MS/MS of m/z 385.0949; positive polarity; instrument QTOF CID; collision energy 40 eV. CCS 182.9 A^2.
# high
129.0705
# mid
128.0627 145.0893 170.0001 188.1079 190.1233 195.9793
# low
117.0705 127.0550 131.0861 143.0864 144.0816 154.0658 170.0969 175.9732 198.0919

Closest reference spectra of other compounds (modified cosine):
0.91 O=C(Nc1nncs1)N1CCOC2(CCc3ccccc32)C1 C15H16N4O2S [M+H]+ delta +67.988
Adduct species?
[M+H]+
Candidate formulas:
C16H15F3N4O2S (+2.2 ppm), C14H21FO9S (-3.7 ppm), C12H11F3N10S (+9.2 ppm); 182 CHNOPSFCl formulas within 10 ppm
Which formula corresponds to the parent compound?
C16H15F3N4O2S
Which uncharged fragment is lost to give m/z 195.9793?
C12H15NO
Please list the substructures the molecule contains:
urea; benzene ring; morpholine; trifluoromethyl
Predicted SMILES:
O=C(Nc1nnc(C(F)(F)F)s1)N1CCOC2(CCc3ccccc32)C1
